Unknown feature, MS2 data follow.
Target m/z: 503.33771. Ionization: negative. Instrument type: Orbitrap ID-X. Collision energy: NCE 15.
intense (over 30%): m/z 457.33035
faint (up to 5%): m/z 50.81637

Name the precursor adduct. [M+HCOO]-. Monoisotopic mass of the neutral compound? 458.3396. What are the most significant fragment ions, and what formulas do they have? 457.33035 C29H45O4-. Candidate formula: C29H46O4. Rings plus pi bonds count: 7. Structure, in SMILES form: CC(=O)C1CCC2(C(=O)O)CCC3(C)C(CCC4C5(C)CCC(O)C(C)(C)C5CCC43C)C12. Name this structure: Platanic acid.
